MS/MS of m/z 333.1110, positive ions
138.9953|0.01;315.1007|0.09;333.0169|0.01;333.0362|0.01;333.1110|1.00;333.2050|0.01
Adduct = [M+H]+
Neutral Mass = 332.1040
Formula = C16H17ClN4O2
Fragments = 315.1007 C16H16ClN4O+
Groups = amide, benzene ring, morpholine, pyrimidine, aryl chloride
Smiles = O=C(NCc1nccc(N2CCOCC2)n1)c1ccccc1Cl
Instrument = Orbitrap ID-X
Collision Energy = NCE 20%
